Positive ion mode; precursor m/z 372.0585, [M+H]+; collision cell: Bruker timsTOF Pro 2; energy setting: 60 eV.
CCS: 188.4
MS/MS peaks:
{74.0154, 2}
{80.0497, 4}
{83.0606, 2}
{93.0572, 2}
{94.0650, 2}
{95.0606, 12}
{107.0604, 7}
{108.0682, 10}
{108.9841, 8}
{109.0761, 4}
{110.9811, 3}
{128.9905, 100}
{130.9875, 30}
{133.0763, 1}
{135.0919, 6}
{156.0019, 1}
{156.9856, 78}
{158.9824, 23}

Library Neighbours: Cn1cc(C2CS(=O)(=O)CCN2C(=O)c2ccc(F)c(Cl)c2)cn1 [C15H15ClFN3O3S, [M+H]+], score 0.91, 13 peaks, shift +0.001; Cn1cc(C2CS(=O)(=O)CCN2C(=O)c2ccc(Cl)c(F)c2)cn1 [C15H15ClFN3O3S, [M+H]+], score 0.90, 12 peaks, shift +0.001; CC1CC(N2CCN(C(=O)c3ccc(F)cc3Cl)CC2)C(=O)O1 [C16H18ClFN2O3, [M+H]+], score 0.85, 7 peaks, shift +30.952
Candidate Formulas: C22H11FNO2P (+0.2 ppm), C15H15ClFN3O3S (+1.5 ppm), C20H9N3O5 (-8.1 ppm); 159 CHNOPSFCl formulas within 10 ppm
Formula: C15H15ClFN3O3S
Precursor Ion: C15H16ClFN3O3S+
Fragments: 128.9905 C6H3ClF+; 108.9841 C6H2Cl+; 108.0682 C6H8N2+; 107.0604 C6H7N2+; 95.0606 C5H7N2+
Smiles: Cn1cc(C2CS(=O)(=O)CCN2C(=O)c2cc(F)cc(Cl)c2)cn1
